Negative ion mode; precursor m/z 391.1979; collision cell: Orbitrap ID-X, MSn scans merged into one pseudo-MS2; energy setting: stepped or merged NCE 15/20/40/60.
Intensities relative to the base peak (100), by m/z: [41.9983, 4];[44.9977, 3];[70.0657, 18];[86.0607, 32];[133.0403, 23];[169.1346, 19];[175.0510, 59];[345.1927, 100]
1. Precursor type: [M+HCOO]-
2. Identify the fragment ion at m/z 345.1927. C18H25N4O3-
3. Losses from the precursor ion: CH2O2 (formic acid from the adduct) to 345.1927
4. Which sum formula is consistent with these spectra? C18H26N4O3
5. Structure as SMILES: CC(=O)Nc1cccc(NC(=O)N2CCCN(C(=O)C(C)C)CC2)c1
